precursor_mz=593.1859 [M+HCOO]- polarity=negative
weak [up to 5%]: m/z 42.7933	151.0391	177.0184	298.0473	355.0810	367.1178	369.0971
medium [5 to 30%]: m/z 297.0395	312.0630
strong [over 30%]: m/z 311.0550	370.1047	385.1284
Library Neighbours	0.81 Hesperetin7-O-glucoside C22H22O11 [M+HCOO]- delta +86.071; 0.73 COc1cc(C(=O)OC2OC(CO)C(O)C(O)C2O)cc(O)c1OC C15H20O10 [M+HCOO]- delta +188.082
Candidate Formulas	C24H35ClF5O4P (-0.9 ppm), C26H33ClF4N2O2S (-1.9 ppm), C20H38Cl2F4N2O4S (+2.1 ppm), C27H32O12 (-3.1 ppm), C23H29ClN8O6 (-3.9 ppm); 277 CHNOPSFCl formulas within 5 ppm
Formula	C27H32O12
Fragments	385.1284 C21H21O7-, 370.1047 C20H18O7-, 312.0630 C17H12O6-, 311.0550 C17H11O6-, 297.0395 C16H9O6-
Class	Phenylpropanoids and polyketides > Flavonoids
Smiles	COc1ccc(-c2oc3c(CCC(C)(C)O)c(OC4OC(CO)C(O)C(O)C4O)cc(O)c3c(=O)c2O)cc1
Name	Maohuoside A
Instrument	Orbitrap ID-X
Collision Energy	NCE 60%
